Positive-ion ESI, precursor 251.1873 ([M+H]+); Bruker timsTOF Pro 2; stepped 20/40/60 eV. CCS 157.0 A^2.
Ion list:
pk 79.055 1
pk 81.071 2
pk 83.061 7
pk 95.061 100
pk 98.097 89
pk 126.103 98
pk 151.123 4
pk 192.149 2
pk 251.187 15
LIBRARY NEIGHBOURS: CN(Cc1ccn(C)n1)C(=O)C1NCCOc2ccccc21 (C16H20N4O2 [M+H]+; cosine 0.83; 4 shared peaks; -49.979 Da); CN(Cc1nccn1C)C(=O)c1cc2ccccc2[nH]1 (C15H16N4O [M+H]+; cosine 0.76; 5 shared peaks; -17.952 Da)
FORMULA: C13H22N4O
FRAGMENTS: 126.103 C6H12N3+; 98.097 C6H12N+; 95.061 C5H7N2+
GROUPS: amide, secondary amine, imidazole
SMILES: CN(Cc1nccn1C)C(=O)C1CCCCCN1
